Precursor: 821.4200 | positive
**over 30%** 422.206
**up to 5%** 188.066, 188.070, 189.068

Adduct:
[2M+Na]+
What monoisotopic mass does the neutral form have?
399.2158
Which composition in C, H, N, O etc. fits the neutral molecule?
C22H29N3O4
The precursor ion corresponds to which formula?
C44H58N6NaO8+
Which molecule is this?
1-{3-[4-(2-ethoxyphenyl)piperazin-1-yl]-2-hydroxy-2-methyl-3-oxopropyl}-4-methyl-1,2-dihydropyridin-2-one
Tentative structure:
CCOc1ccccc1N1CCN(C(=O)C(C)(O)Cn2ccc(C)cc2=O)CC1
Instrument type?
Bruker timsTOF Pro 2
Collision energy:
40 eV
Collision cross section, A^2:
276.4
